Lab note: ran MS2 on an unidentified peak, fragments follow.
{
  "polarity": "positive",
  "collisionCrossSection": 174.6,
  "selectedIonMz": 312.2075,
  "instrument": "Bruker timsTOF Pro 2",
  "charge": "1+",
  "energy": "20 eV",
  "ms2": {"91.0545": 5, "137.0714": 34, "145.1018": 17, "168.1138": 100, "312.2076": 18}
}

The [M+H]+ assignment implies a neutral mass of 312.2075 - 1.0073 = 311.2002 Da.
10 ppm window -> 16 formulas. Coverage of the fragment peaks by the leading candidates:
C19H25N3O +1.5 ppm, 100%
C16H26FN3O2 -2.2 ppm, 100%
C12H22FN9 +6.4 ppm, 14%
C16H29N3OS -9.4 ppm, 100%
Coverage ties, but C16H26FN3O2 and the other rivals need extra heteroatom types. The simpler C19H25N3O is right (+1.5 ppm; RDBE 9).
Which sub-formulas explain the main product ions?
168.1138 C8H14N3O+, loss of C11H12
145.1018 C11H13+, loss of C8H13N3O
137.0714 C7H9N2O+, loss of C12H17N
91.0545 C7H7+, loss of C12H19N3O; benzyl/tropylium
Fragment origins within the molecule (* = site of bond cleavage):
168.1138 *N(C)C(=O)c1ccn(C(C)C)n1
145.1018 *C1CCCC1c1ccccc1
137.0714 *C(=O)c1ccn(C(C)C)n1
91.0545 *C(*)c1ccccc1
With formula C19H25N3O, the structure that explains the spectrum is c1ccc(C2CCCC2N(C)C(=O)c2ccn(C(C)C)n2)cc1.
